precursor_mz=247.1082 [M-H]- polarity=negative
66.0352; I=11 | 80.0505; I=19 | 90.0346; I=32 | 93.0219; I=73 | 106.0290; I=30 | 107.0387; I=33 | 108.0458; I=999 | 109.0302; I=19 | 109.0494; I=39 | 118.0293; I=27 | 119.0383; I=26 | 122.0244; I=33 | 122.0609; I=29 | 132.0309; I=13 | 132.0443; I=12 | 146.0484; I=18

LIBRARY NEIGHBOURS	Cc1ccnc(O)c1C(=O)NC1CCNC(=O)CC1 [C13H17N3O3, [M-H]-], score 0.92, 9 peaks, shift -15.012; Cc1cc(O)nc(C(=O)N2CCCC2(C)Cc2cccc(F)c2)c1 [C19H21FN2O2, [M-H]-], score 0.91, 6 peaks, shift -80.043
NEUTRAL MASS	248.1161
FORMULA	C13H16N2O3
SMILES	Cc1cc(O)nc(C(=O)N2CC(O)(C3CC3)C2)c1
INSTRUMENT	Bruker timsTOF Pro 2
COLLISION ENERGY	60 eV
CCS	159.0
